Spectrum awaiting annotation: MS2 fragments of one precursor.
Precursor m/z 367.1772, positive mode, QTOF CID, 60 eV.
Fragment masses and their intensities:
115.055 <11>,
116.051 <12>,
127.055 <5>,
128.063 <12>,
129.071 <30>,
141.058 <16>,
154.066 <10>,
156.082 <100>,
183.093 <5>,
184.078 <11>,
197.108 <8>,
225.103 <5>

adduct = [M+H]+
neutral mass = 366.1692
precursor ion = C20H23N4O3+
fragments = 225.103 C14H13N2O+; 197.108 C13H13N2+; 184.078 C12H10NO+; 183.093 C12H11N2+; 156.082 C11H10N+; 154.066 C11H8N+; 141.058 C10H7N+; 127.055 C10H7+
formula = C20H22N4O3
rdbe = 12
groups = amide, alcohol, benzene ring, pyridine, pyrrolidine
smiles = CCc1nnc(C2CC(O)CN2C(=O)c2cc3ccc(C)cc3nc2C)o1
